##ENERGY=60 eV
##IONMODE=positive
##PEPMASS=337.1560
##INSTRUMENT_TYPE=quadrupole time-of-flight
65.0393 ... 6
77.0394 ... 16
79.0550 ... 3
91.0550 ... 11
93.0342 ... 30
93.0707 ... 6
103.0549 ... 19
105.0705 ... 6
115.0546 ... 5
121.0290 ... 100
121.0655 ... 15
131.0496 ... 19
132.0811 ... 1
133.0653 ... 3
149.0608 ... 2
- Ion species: [M+H-H2O]+
- What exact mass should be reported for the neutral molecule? 354.1580
- Single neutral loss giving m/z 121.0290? C13H16N2O
- Which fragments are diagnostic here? 91.0550 = benzyl/tropylium; 77.0394 = phenyl
- What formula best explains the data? C20H22N2O4
- Best-matching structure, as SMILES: CCOc1ccccc1C(=O)NCC(=O)NC1c2ccccc2CC1O
